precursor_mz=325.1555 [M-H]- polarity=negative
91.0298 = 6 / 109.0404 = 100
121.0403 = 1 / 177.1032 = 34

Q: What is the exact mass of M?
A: 326.1630
Q: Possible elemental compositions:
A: C19H22N2O3 (-0.8 ppm), C14H22F4N2O2 (+3.2 ppm), C12H19FN8O2 (+3.9 ppm); 40 CHNOPSFCl formulas within 10 ppm
Q: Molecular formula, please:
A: C19H22N2O3
Q: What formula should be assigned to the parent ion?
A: C19H21N2O3-
Q: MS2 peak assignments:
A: 177.1032 C10H13N2O-; 109.0404 C5H5N2O-; 91.0298 C5H3N2-
Q: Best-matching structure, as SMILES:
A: CC1(C(=O)O)CCN(C(=O)c2cccn2CCc2ccccc2)C1
Q: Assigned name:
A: 3-methyl-1-[1-(2-phenylethyl)-1H-pyrrole-2-carbonyl]pyrrolidine-3-carboxylic acid
Q: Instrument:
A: Bruker timsTOF Pro 2
Q: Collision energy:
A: 40 eV
Q: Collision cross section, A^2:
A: 179.1
